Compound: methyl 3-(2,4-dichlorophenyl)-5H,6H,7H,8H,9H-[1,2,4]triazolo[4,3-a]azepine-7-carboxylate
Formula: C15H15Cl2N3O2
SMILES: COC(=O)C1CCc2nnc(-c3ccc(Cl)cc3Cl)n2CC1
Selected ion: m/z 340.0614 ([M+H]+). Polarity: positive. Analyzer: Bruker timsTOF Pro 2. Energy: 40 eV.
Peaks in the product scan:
Intense, above 30% of base peak: 280.041 [C13H12Cl2N3+]
Moderate, 5-30%: 171.972 225.994 [C9H6Cl2N3+] 252.010 [C11H8Cl2N3+] 308.037 [C14H12Cl2N3O+] 340.063 [C15H16Cl2N3O2+]
Faint, below 5%: 240.010 [C10H8Cl2N3+] 264.010 [C12H8Cl2N3+]
